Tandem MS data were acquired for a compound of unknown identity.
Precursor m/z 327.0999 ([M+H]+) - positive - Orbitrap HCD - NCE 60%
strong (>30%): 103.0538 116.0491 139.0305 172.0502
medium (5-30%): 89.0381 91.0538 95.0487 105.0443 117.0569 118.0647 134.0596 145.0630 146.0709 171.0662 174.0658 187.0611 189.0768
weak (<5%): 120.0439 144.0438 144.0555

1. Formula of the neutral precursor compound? C17H15ClN4O
2. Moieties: amide; benzene ring; pyridine; pyrazole; aryl chloride
3. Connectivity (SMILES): CC(NC(=O)c1cn[nH]c1-c1cccnc1)c1ccc(Cl)cc1
